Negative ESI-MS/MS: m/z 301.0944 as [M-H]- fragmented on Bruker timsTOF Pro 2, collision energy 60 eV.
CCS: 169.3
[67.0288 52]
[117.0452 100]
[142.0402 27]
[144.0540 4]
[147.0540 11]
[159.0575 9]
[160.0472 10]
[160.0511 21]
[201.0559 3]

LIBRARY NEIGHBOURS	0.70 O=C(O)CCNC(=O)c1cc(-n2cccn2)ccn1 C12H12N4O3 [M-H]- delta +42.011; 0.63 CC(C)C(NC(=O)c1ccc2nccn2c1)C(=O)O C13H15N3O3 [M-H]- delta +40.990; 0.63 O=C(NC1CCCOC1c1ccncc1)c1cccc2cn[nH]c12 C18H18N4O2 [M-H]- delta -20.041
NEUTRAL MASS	302.1015
CANDIDATE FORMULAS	C14H14N4O4 (+0.6 ppm), C17H13F3N2 (-4.7 ppm), C12H19N2O5P (-4.9 ppm), C13H25Cl2FS (-7.0 ppm), C10H20ClFN2O5 (-9.3 ppm); 46 CHNOPSFCl formulas within 10 ppm
FORMULA	C14H14N4O4
FRAGMENTS	142.0402 C8H4N3-; 117.0452 C7H5N2-; 67.0288 C3H3N2-
SMILES	O=C(NC1CCOC1C(=O)O)c1cc(-n2cccn2)ccn1
